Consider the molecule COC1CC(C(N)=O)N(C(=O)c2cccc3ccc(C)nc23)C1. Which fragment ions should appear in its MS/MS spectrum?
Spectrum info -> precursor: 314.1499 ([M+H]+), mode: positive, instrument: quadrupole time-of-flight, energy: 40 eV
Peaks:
Moderate (5-30%) | 142.0655, 115.0545
Intense (30-100%) | 170.0606
Collision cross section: 165.5
